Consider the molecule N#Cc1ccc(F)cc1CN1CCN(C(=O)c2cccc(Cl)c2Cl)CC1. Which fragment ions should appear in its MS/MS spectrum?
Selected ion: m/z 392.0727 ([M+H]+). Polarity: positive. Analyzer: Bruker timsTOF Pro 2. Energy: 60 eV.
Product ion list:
74.0156/3
108.9841/20 "C6H2Cl+"
134.0406/3 "C8H5FN+"
144.9608/83 "C6H3Cl2+"
172.9586/100
Ion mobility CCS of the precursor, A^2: 190.8
